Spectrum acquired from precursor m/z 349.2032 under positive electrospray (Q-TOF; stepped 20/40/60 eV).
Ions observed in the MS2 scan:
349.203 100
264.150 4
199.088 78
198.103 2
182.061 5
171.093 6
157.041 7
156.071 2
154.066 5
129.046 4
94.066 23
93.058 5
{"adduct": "[M+H]+", "formula": "C21H24N4O", "groups": "amide, aniline nitrogen, nitrile, benzene ring, pyridine, pyrrolidine", "smiles": "c1cncc(CN(C(=O)c2ccc(N3CCCC3)c(C#N)c2)C(C)C)c1"}
